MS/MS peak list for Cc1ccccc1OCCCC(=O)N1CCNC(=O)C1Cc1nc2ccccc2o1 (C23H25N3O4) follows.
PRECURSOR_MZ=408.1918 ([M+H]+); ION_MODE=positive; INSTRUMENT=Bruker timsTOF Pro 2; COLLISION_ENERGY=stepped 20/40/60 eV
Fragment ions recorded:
91.0547(10)
99.0558(12)
121.0654(29)
131.0860(15)
134.0607(79)
144.0449(16)
159.0811(27)
167.0821(13)
171.0560(19)
172.0404(51)
177.0915(30)
214.0977(14)
215.0824(40)
232.1085(79)
300.1347(32)
408.1927(100)
